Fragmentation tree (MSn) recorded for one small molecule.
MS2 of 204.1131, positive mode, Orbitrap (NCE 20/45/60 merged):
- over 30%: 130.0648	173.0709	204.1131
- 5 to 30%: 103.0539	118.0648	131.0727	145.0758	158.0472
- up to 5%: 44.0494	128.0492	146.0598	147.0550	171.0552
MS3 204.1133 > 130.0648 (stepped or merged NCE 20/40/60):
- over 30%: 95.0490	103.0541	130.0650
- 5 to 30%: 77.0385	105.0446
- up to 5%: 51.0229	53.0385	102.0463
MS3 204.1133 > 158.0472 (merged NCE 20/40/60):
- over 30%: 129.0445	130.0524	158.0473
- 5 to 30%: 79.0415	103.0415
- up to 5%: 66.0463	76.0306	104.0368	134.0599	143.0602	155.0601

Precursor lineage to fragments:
C11H14N3O+ -(C2H8N)-> C9H6N2O+
adduct	[M+H]+
formula	C11H13N3O
class	Organoheterocyclic compounds > Benzimidazoles
smiles	CNC1Cc2cccc3[nH]c(=O)n(c23)C1
name	Sumanirole
